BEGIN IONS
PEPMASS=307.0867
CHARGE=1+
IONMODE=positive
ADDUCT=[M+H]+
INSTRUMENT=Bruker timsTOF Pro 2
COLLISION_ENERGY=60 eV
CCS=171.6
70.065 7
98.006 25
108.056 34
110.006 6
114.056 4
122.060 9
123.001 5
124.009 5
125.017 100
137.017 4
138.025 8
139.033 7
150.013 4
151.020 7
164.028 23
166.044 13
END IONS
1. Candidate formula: C13H14N4O3S
2. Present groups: carboxylic acid; amide; pyrrolidine; pyrazole; thiazole
3. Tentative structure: c1c(-c2ncc(C(=O)N3CCCC3C(=O)O)s2)cnn1C
